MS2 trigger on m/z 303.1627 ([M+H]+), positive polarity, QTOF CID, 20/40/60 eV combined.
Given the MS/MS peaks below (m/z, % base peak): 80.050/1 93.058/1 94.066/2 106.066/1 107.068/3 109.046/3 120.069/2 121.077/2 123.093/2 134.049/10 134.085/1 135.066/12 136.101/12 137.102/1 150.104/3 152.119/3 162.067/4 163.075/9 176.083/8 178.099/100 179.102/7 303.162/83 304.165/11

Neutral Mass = 302.1543
Precursor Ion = C16H20FN4O+
Fragments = 178.099 C9H12N3O+; 163.075 C8H9N3O+; 134.049 C7H6N2O+
Diagnostic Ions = 109.046 = fluorobenzyl
Formula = C16H19FN4O
Rdbe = 9
Groups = aniline nitrogen, urea, benzene ring, pyridine, aryl fluoride
Smiles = CN(C)c1cc(CNC(=O)NCc2ccccc2F)ccn1
